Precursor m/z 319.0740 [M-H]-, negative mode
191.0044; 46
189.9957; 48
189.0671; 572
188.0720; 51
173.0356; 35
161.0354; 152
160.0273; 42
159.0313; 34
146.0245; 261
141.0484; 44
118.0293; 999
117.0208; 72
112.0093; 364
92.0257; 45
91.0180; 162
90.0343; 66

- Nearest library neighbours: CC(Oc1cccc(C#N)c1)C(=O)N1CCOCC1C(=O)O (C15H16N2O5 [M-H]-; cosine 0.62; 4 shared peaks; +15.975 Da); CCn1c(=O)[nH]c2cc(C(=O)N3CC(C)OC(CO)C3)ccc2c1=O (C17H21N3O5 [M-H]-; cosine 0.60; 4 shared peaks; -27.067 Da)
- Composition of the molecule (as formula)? C15H16N2O4S
- Note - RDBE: 9
- Please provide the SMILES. CCN(C(=O)c1cccc(OCC(=O)O)c1)c1nc(C)cs1
- Compound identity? 2-{3-[ethyl(4-methyl-1,3-thiazol-2-yl)carbamoyl]phenoxy}acetic acid
- MS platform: Bruker timsTOF Pro 2
- Which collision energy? 60 eV
- CCS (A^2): 198.1
